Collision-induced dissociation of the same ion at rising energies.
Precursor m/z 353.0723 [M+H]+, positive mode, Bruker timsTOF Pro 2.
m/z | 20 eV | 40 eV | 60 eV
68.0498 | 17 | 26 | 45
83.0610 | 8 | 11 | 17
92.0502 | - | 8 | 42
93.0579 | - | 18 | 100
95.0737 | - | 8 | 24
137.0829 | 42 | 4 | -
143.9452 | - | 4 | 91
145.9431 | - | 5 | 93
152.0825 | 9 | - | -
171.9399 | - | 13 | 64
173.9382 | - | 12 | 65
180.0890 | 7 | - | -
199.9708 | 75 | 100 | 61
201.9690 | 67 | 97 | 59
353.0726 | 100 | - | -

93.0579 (C6H7N+) becomes the base peak at high energy, while 353.0726 (C13H18BrN6O+) holds that role at low energy.
So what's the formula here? C13H17BrN6O. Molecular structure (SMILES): c1c(Br)cn(CC)c1C(=O)NC1CNCC1n1ccnn1.
